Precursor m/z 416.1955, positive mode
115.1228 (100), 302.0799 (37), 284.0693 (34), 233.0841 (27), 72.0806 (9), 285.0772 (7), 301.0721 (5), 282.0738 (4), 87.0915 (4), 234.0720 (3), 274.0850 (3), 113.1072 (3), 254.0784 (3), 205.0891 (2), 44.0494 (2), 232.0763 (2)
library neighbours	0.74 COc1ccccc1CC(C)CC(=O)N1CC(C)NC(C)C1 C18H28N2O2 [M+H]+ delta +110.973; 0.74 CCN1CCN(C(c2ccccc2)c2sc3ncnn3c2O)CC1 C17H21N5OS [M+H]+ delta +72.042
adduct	[M+H]+
formula	C23H24F3N3O
fragments	302.0799 C17H11F3NO+; 301.0721 C17H10F3NO+; 285.0772 C17H10F3N+; 284.0693 C17H9F3N+; 282.0738 C17H10F2NO+; 233.0841 C16H11NO+; 115.1228 C6H15N2+; 72.0806 C4H10N+
smiles	c1cc(C(c2ccc(C(F)(F)F)cc2)N2CCN(CC)CC2)c(O)c2ncccc12
instrument	Orbitrap ID-X
collision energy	60% (normalized)
